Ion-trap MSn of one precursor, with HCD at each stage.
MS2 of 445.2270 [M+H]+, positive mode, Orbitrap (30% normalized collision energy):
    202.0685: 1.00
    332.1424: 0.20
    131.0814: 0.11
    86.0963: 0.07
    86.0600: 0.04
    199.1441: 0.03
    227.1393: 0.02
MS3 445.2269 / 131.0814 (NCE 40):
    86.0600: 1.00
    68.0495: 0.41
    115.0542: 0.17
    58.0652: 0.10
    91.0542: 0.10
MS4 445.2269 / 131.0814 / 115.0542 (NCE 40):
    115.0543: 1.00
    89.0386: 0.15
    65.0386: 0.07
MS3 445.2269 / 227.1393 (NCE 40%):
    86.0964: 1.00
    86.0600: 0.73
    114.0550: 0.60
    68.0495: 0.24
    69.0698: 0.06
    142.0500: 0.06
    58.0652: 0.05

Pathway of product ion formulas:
C23H33N4O3S+, minus C18H22N2OS gives C5H11N2O2+
C23H33N4O3S+, minus C12H14N2S gives C11H19N2O3+
Assigned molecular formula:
C23H32N4O3S
What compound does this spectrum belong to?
E3 ligase Ligand 1A
Top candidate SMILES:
Cc1ncsc1-c1ccc(C(C)NC(=O)C2CC(O)CN2C(=O)C(N)C(C)(C)C)cc1
